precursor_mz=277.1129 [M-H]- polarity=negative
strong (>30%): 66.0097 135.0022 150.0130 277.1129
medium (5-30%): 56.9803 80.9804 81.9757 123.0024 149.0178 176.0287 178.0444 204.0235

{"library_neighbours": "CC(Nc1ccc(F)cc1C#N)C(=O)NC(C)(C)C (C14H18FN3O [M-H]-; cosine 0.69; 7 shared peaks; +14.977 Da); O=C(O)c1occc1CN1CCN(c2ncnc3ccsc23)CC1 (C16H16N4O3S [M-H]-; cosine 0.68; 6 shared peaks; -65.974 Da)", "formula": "C13H18N4OS", "precursor_ion": "C13H17N4OS-", "rdbe": "7", "smiles": "CC(Nc1ncnc2ccsc12)C(=O)NC(C)(C)C", "instrument": "Orbitrap ID-X, MSn scans merged into one pseudo-MS2", "collision_energy": "NCE 20/40/45/60 merged"}
